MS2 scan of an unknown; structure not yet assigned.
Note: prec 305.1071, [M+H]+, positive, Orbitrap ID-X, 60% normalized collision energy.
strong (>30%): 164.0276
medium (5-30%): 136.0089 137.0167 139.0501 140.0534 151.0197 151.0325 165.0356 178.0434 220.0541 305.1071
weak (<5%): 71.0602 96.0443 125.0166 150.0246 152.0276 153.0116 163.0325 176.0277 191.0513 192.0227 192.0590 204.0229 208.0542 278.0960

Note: [M+H]+ assumed; M = 305.1071 - 1.0073 = 304.0998 Da.
Even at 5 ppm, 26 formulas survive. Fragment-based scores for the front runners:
C14H16N4O2S +1.4 ppm, 98%
C11H17FN4O3S -2.4 ppm, 92%
C9H17ClN8S +4.2 ppm, 90%
Since C14H16N4O2S explains more fragment intensity than any rival, it was chosen (+1.4 ppm, RDBE 9).
Annotated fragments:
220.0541 C10H10N3OS+, loss of C4H7NO
178.0434 C8H8N3S+, loss of C6H9NO2
165.0356 C7H7N3S+, loss of C7H10NO2
164.0276 C7H6N3S+, loss of C7H11NO2
151.0197 C6H5N3S+, loss of C8H12NO2
139.0501 C6H7N2O2+, loss of C8H10N2S
137.0167 C6H5N2S+, loss of C8H12N2O2
Product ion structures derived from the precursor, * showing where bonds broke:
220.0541 *C1CN(c2nc3cnccc3s2)CCO1
151.0197 *N(*)c1nc2cnccc2s1
137.0167 *c1nc2cnccc2s1
Final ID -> C(=O)(NC1CC1)C1CN(c2nc3cnccc3s2)CCO1 | C14H16N4O2S
